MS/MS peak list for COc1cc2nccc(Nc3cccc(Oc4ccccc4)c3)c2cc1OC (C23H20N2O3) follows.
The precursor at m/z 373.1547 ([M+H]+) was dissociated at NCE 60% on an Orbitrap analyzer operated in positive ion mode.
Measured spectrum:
299.1193 5 C20H15N2O+
311.1193 8 C21H15N2O+
327.1139 14 C21H15N2O2+
328.1216 3 C21H16N2O2+
329.1294 26 C21H17N2O2+
339.1141 8 C22H15N2O2+
357.1244 100 C22H17N2O3+
373.1560 6 C23H21N2O3+
